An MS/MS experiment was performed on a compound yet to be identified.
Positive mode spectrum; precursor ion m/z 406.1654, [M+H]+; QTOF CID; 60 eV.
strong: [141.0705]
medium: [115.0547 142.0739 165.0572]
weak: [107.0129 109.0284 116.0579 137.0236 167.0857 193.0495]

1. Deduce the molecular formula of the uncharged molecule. C24H23NO5
2. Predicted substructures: amide, methoxy, benzene ring
3. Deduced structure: COc1cc(C(=O)N2CC(OCc3cccc4ccccc34)C2)cc2c1OCCO2
